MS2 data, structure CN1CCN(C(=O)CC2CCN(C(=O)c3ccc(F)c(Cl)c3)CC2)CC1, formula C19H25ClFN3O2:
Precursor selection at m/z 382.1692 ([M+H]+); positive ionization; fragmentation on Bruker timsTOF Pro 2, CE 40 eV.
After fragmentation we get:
• 382.170|21 = C19H26ClFN3O2+
• 339.127|43 = C17H21ClFN2O2+
• 238.043|60 = C12H10ClFNO+
• 208.181|34 = C12H22N3+
• 156.986|745 = C7H3ClFO+
• 128.990|36 = C6H3ClF+
• 101.108|999 = C5H13N2+
• 99.092|56 = C5H11N2+
Collision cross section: 185.3
